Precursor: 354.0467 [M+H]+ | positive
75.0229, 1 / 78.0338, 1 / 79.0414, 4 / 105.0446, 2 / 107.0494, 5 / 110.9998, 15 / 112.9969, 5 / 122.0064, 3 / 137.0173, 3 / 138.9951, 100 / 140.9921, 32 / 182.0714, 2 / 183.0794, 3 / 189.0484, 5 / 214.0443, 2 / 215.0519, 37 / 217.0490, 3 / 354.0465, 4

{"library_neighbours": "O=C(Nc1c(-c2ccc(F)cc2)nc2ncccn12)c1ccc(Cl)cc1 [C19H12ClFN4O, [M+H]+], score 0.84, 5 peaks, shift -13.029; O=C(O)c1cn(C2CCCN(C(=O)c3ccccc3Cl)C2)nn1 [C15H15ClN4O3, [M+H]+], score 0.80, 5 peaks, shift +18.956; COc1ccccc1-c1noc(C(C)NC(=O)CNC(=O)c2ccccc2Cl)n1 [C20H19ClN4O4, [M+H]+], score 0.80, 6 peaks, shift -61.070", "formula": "C18H12ClN3OS", "fragments": "138.9951 C7H4ClO+, 110.9998 C6H4Cl+, 107.0494 C7H7O+", "groups": "amide, benzene ring, pyridine, thiophene, imidazole, aryl chloride", "smiles": "O=C(Nc1c(-c2cccs2)nc2ccccn12)c1ccc(Cl)cc1", "name": "4-chloro-N-[2-(thiophen-2-yl)imidazo[1,2-a]pyridin-3-yl]benzamide", "instrument": "Bruker timsTOF Pro 2", "collision_energy": "40 eV", "ccs": "182.7"}
